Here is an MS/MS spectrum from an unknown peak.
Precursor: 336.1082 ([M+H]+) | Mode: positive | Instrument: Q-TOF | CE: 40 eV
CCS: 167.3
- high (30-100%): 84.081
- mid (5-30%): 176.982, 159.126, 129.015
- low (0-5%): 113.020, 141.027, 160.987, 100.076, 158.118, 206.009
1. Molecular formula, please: C14H19F2NO4S
2. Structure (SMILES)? COCC1CN(S(=O)(=O)c2c(F)cccc2F)CC(C)(C)O1
